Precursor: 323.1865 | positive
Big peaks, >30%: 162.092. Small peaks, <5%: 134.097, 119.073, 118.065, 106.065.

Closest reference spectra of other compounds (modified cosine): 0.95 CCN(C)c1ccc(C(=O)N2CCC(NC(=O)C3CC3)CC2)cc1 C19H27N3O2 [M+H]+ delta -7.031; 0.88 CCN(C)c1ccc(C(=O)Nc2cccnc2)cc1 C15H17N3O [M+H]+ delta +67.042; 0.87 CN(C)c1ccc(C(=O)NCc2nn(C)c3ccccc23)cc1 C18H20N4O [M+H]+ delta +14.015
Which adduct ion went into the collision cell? [M+H]+
Formulas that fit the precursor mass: C15H27FO6 (+0.2 ppm), C19H22N4O (-0.4 ppm), C11H24ClFN8 (-1.3 ppm), C15H30O5S (-6.7 ppm); 24 CHNOPSFCl formulas within 10 ppm
Based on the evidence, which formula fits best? C19H22N4O
Note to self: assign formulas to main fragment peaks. 162.092 C10H12NO+, 134.097 C9H12N+
Which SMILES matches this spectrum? CCN(C)c1ccc(C(=O)N(CCC#N)Cc2ccccn2)cc1
Instrument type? Bruker timsTOF Pro 2
Collision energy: 40 eV
CCS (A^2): 179.3
